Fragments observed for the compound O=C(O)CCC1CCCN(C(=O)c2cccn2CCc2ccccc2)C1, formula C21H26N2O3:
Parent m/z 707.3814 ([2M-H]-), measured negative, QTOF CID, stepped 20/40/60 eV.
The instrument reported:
Mass	353.1872	249.1244	205.1346
Relative intensity	100.0	17.6	7.5
label	C21H25N2O3-	C13H17N2O3-	C12H17N2O-
